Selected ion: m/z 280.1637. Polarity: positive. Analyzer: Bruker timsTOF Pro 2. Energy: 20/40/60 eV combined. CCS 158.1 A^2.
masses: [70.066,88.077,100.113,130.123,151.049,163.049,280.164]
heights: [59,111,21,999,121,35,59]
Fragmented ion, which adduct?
[M+H]+
Candidate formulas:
C12H20F3N3O (+2.1 ppm), C8H22N7O2P (-3.0 ppm), C14H21N3O3 (-6.7 ppm), C9H21N5O5 (+7.7 ppm); 10 CHNOPSFCl formulas within 10 ppm
What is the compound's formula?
C12H20F3N3O
Please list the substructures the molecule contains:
alcohol; tertiary amine; imidazole; trifluoromethyl
SMILES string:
CC(O)CN(Cc1nccn1CC(F)(F)F)C(C)C
